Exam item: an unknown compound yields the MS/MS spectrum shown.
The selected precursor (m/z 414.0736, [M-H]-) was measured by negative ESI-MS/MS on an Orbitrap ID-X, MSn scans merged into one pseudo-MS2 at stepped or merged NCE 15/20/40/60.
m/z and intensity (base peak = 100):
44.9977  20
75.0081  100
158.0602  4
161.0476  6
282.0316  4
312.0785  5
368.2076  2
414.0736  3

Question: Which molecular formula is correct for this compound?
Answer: C21H18ClNO6
Question: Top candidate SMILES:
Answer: COc1ccc2c(c1)c(CC(=O)OCC(=O)O)c(C)n2C(=O)c1ccc(Cl)cc1
Question: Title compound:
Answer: acemetacin
